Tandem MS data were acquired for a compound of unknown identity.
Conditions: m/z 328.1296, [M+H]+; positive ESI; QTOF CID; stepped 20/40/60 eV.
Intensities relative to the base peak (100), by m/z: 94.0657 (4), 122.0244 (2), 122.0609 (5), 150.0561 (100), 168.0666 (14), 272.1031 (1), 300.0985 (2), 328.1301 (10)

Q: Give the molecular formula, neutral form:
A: C17H17N3O4
Q: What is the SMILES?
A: COc1ccc(-c2noc(-c3coc(C4CCC4)n3)n2)cc1OC
